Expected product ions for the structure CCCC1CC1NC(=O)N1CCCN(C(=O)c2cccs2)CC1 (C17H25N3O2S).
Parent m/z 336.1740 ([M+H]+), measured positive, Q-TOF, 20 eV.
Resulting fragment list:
110.990  65 C5H3OS+ / 127.087  3 C6H11N2O+ / 153.067  2 C7H9N2O2+ / 168.048  6 C8H10NOS+ / 208.181  3 C12H22N3+ / 211.090  84 C10H15N2OS+ / 213.088  6 / 237.070  100 C11H13N2O2S+ / 239.067  7 / 254.097  5 C11H16N3O2S+ / 336.174  35 C17H26N3O2S+
CCS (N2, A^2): 177.6
